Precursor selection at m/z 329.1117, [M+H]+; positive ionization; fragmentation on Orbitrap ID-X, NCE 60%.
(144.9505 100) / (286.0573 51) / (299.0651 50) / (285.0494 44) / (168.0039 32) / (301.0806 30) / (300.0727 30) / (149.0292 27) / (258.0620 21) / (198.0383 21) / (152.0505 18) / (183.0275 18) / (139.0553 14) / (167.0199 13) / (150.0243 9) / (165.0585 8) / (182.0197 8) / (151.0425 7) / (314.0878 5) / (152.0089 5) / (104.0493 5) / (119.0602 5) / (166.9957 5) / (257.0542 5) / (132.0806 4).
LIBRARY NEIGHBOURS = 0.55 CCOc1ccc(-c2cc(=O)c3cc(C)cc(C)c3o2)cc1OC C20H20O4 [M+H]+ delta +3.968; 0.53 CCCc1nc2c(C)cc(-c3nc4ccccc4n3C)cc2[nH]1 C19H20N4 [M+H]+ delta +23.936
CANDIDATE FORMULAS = C18H17FN2OS (-0.4 ppm), C16H19F2O3P (+1.3 ppm), C17H16N2O5 (-4.6 ppm), C13H12F4N6 (-4.7 ppm); 36 CHNOPSFCl formulas within 5 ppm
FORMULA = C18H17FN2OS
PRECURSOR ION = C18H18FN2OS+
SMILES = CCn1c(-c2ccc(OC)c(F)c2)csc1=Nc1ccccc1
